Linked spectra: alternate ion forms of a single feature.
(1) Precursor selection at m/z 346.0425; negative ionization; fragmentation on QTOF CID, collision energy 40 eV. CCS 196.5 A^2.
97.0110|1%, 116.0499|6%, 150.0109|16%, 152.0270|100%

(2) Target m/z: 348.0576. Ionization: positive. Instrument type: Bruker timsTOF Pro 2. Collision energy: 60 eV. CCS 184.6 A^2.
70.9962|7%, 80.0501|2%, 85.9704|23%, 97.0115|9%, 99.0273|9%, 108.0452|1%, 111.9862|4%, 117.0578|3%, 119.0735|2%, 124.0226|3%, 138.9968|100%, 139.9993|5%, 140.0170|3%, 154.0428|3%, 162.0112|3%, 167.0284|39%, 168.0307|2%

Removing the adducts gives 347.0498 from 346.0425 as [M-H]-, 347.0503 from 348.0576 as [M+H]+.
Q: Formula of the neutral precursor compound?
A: C16H14ClN3O2S
Q: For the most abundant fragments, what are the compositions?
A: from the [M+H]+ precursor, 138.9968 C5H3N2OS+, 111.9862 C4H2NOS+
Q: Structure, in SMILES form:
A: C1CC1c1csc(NC(=O)C(=O)N2CCc3cc(Cl)ccc32)n1
